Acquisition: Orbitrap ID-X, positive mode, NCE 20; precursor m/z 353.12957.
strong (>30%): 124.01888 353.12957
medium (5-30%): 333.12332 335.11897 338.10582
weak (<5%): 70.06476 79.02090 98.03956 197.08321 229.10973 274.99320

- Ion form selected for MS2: [M+H]+
- How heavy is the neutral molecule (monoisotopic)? 352.1223
- Calculated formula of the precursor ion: C20H18FN2O3+
- Can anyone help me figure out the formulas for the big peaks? 338.10582 C19H15FN2O3+, 335.11897 C20H16FN2O2+, 333.12332 C20H17N2O3+, 229.10973 C14H15NO2+, 124.01888 C6H3FNO+
- Neutral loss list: CH3 (a methyl radical) to 338.10582, H2O (water) to 335.11897, FH (hydrogen fluoride) to 333.12332
- What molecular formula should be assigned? C20H17FN2O3
- Functional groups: amide, methoxy, benzene ring, pyridine, aryl fluoride
- Output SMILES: COc1ccc(OC)c(-c2ccc(NC(=O)c3ccncc3F)cc2)c1
- Structure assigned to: Synta66
